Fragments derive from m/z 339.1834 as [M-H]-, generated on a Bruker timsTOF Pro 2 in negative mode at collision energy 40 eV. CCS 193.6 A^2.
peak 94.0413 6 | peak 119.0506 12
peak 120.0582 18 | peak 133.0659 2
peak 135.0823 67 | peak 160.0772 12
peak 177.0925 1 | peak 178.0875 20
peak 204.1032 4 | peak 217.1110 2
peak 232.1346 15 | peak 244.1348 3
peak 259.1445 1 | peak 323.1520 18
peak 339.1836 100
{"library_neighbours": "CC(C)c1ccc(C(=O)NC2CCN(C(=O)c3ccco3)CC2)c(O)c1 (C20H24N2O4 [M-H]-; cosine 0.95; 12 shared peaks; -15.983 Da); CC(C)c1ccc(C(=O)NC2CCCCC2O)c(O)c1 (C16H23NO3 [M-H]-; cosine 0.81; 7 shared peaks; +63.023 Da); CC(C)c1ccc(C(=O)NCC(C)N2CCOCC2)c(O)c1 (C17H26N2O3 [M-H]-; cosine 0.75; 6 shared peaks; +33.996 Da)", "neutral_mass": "340.1899", "formula": "C19H24N4O2", "fragments": "323.1520 C18H19N4O2-, 232.1346 C14H18NO2-, 178.0875 C10H12NO2-, 135.0823 C9H11O-, 120.0582 C6H6N3-", "rdbe": "10", "smiles": "CC(C)c1ccc(C(=O)NC2CCN(c3cccnn3)CC2)c(O)c1"}
